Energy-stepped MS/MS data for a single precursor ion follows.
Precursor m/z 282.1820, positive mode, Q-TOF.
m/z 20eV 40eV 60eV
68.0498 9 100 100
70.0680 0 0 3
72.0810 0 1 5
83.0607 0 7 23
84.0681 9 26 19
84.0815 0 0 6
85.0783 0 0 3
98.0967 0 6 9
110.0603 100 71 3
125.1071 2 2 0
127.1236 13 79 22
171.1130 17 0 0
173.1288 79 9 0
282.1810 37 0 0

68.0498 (C4H6N+) becomes the base peak at high energy, while 110.0603 (C6H8NO+) holds that role at low energy.
adduct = [M+H]+
fragments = 173.1288 C8H17N2O2+; 171.1130 C8H15N2O2+; 127.1236 C7H15N2+; 110.0603 C6H8NO+; 84.0681 C4H8N2+; 83.0607 C4H7N2+; 68.0498 C4H6N+
formula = C14H23N3O3
smiles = CCC(C(=O)O)N1CCN(Cc2c(C)noc2C)CC1
name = 2-{4-[(3,5-dimethyl-1,2-oxazol-4-yl)methyl]piperazin-1-yl}butanoic acid
